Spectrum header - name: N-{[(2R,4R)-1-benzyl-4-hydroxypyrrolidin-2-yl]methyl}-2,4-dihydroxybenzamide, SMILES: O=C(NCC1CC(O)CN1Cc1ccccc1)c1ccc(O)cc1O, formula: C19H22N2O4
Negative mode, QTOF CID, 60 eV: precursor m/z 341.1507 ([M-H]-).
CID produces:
dominant (above 30% of base peak) | 135.0079, 109.0299, 108.0223, 91.0196, 134.0246
intermediate (5-30%) | 136.0187, 192.0672, 90.0347, 77.0417, 175.0505, 107.0331
Ion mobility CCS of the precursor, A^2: 181.5
